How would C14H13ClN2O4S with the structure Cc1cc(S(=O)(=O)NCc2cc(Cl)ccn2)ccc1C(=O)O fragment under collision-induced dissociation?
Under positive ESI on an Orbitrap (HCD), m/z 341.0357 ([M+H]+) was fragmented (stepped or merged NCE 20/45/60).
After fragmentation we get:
strong (>30%): 341.036 [C14H14ClN2O4S+] 144.021 79.054 [C6H7+] 141.021 [C6H6ClN2+] 95.049 [C6H7O+]
medium (5-30%): 135.044 [C8H7O2+] 153.054 163.050
